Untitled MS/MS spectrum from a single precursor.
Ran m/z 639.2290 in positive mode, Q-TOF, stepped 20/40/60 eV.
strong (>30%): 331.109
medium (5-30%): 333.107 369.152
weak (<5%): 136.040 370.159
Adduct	[2M+Na]+
Formula	C15H20N2O3S
Smiles	CC(NC(=O)N1CCSCC1)c1ccc2c(c1)OCCO2
